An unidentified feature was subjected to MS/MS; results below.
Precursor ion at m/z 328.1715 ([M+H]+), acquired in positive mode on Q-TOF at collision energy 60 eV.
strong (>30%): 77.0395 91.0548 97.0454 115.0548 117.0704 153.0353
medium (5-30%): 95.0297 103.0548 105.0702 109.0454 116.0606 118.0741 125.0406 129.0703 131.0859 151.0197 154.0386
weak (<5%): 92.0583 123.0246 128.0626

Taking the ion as [M+H]+, the neutral mass is 328.1715 - 1.0073 = 327.1642 Da.
We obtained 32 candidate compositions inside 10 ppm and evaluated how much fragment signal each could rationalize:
C17H23F2NO3 -1.2 ppm, 97%
C20H22FNO2 +2.3 ppm, 97%
C15H23ClFN5 +5.0 ppm, 97%
C17H26FNO2S -8.0 ppm, 97%
Equally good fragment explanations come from C20H22FNO2 and C17H23F2NO3. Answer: C20H22FNO2, with +2.3 ppm error and RDBE 10.
Peak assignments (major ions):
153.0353 C8H6FO2+, loss of C12H17N
151.0197 C8H4FO2+, loss of C12H19N
129.0703 C10H9+, loss of C10H14FNO2
125.0406 C7H6FO+, loss of C13H17NO
117.0704 C9H9+, loss of C11H14FNO2
109.0454 C7H6F+, loss of C13H17NO2; fluorobenzyl
97.0454 C6H6F+, loss of C14H17NO2
95.0297 C6H4F+, loss of C14H19NO2
91.0548 C7H7+, loss of C13H16FNO2; benzyl/tropylium
Putative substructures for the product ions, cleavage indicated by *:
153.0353 *Cc1ccc(F)cc1C(=O)O
151.0197 *Cc1ccc(F)cc1C(=O)O
125.0406 *C(=O)c1cc(F)ccc1*
117.0704 *CC(C*)c1ccccc1
Everything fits CC1(C)CC(c2ccccc2)CN1Cc1ccc(F)cc1C(=O)O, a C20H22FNO2 molecule.
The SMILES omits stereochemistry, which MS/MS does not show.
